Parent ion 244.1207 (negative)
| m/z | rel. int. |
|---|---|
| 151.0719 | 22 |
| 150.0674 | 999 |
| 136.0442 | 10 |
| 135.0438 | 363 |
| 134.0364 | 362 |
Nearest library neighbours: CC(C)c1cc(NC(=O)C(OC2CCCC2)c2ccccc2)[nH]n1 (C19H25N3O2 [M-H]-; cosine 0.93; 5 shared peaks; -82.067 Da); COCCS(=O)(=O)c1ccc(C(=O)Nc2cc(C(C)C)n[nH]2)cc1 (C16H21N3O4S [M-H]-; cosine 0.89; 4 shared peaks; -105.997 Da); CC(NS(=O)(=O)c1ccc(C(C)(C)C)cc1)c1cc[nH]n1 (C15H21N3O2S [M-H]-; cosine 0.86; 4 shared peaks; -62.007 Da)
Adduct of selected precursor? [M-H]-
Computed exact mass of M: 245.1277
What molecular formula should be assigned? C12H15N5O
Assign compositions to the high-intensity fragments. 150.0674 C7H8N3O-, 135.0438 C6H5N3O-, 134.0364 C6H4N3O-
What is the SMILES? Cc1cnc(C(=O)Nc2cc(C(C)C)n[nH]2)cn1
Instrument: Bruker timsTOF Pro 2
CE: 40 eV
Collision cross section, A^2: 162.7
